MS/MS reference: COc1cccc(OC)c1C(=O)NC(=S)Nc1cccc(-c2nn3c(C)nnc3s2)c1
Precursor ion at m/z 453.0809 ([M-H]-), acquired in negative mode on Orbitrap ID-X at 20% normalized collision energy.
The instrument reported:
- strong, above 30% of base peak: 180.065 114.012 41.998
- medium, 5-30%: 394.096 272.005 159.001 57.975
- weak, below 5%: 421.052 230.049
